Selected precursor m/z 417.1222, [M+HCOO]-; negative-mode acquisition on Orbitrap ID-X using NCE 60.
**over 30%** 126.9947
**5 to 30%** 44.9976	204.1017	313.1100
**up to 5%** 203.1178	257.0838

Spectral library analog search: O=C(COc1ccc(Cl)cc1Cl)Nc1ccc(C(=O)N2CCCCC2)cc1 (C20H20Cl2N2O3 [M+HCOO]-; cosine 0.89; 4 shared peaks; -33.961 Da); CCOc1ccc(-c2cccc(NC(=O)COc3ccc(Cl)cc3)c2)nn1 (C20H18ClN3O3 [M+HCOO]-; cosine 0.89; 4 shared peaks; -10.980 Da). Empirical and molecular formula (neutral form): C20H21ClN2O3. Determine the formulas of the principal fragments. 313.1100 C18H18ClN2O-. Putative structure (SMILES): Cc1ccc(NC(=O)COc2ccc(Cl)cc2)cc1N1CCCCC1=O.
